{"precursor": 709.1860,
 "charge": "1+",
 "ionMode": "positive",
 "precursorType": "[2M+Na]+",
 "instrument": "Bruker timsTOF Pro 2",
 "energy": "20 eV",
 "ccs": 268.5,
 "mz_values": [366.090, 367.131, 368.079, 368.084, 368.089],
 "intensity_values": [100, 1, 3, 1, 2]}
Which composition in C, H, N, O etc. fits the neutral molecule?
C17H17N3O3S
